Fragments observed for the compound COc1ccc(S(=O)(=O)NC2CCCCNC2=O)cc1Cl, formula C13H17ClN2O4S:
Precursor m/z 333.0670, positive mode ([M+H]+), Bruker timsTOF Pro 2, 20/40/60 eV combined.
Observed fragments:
Major (>30%): 84.0816,125.9875,141.0107,188.9778,191.0493,204.9726,315.0571,333.0675.
